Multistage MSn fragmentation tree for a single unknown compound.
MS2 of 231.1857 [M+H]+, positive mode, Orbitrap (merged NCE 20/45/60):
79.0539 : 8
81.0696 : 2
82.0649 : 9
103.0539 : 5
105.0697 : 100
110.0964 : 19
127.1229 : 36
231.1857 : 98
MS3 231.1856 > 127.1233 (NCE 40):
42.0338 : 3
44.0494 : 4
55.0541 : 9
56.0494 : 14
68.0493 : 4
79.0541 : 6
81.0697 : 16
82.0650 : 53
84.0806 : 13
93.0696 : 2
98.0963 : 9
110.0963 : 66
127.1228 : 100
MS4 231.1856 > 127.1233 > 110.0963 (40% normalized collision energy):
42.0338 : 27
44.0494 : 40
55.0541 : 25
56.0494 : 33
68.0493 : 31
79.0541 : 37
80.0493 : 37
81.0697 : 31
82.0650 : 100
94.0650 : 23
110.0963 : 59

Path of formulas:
C15H23N2+ -(C8H8)-> C7H15N2+ -(H3N)-> C7H12N+
formula: C15H22N2
smiles: N12CCC(CC1)C(NC(C)c1ccccc1)C2
name: (R)-N-((S)-1-phenylethyl)quinuclidin-3-amine
